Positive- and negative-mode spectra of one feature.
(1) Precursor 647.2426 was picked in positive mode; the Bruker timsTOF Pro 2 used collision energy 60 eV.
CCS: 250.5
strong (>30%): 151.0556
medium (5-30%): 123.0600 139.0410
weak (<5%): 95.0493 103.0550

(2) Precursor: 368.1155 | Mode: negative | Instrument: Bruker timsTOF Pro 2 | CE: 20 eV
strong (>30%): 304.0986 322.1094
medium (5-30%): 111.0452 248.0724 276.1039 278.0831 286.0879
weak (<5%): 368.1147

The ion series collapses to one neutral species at 323.1177 from 647.2426 as [2M+H]+, 323.1173 from 368.1155 as [M+HCOO]-.
Elemental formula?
C16H18FNO5
Fragment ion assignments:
from the [M+HCOO]- precursor, 322.1094 C16H17FNO5-; 304.0986 C16H15FNO4-; 286.0879 C16H13FNO3-; 248.0724 C13H11FNO3-; 111.0452 C6H7O2-
Record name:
(3R,4S,5R)-N-(8-fluoro-3,4-dihydro-2H-1-benzopyran-4-yl)-3,4,5-trihydroxycyclohex-1-ene-1-carboxamide
In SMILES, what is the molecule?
O=C(NC1CCOc2c(F)cccc21)C1=CC(O)C(O)C(O)C1
